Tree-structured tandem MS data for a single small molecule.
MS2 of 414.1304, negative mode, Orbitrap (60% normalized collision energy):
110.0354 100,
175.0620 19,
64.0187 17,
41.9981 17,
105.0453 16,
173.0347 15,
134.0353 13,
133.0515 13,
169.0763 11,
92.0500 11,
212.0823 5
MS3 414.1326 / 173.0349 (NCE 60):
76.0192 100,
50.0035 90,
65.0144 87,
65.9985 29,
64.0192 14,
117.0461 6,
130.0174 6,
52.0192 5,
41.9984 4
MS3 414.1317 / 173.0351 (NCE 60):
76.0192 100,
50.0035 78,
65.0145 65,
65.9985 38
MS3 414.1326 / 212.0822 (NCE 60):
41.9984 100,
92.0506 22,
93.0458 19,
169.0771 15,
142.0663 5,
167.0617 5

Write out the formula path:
C21H16N7O3-, minus C9H6N4O2 gives C12H10N3O-
- Fragmented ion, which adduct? [M-H]-
- What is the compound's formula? C21H17N7O3
- Propose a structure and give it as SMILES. Cc1c(C(=O)Nc2cccc(C(=O)Nc3ccncc3)c2)cnn1-c1ccc(=O)[nH]n1
